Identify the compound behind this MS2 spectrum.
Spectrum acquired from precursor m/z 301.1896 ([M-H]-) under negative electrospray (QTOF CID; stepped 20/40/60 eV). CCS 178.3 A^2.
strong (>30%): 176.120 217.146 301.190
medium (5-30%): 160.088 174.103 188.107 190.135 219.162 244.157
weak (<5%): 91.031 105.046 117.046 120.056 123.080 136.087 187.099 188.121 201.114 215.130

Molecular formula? C14H22N8
Functional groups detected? aniline nitrogen; pyrrolidine
Which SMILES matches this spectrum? CC(C)c1n[nH]c(C2CN(c3nnnn3C)CC2C2CC2)n1
